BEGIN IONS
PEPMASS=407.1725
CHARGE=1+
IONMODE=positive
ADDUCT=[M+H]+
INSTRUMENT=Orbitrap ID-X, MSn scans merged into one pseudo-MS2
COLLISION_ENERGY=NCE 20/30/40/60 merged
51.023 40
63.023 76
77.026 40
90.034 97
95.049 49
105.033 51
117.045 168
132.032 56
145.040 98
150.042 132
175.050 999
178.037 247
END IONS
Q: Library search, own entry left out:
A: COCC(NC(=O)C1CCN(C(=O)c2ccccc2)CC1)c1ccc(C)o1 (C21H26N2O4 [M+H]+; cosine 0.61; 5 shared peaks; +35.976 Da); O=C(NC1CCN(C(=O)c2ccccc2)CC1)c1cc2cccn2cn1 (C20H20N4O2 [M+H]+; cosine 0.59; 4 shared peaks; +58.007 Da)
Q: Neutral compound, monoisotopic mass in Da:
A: 406.1641
Q: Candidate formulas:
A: C15H19F5N8 (-0.1 ppm), C22H28ClFN2S (+1.6 ppm), C22H22N4O4 (+2.8 ppm), C22H22F4N2O (-3.9 ppm); 68 CHNOPSFCl formulas within 5 ppm
Q: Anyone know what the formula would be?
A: C22H22N4O4
Q: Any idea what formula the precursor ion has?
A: C22H23N4O4+
Q: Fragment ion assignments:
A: 175.050 C9H7N2O2+; 145.040 C8H5N2O+; 132.032 C7H4N2O+; 117.045 C7H5N2+; 90.034 C6H4N+
Q: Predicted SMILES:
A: C(=O)(C(=O)c1c[nH]c2nccc(OC)c12)N1CCN(C(=O)c2ccccc2)CC1C
